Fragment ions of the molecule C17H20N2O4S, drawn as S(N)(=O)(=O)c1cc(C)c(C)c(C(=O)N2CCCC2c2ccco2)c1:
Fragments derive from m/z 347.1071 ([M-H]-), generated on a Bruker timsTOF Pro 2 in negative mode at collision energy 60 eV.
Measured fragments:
abundant (> 30 %): [78.974, 79.981]
less abundant (5–30 %): [63.963, 77.966, 119.050, 120.081, 145.078, 158.061, 159.069, 173.072, 183.036, 184.044, 187.088, 198.092, 237.034]
low abundance (≤ 5 %): [182.028]
Collision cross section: 182.6
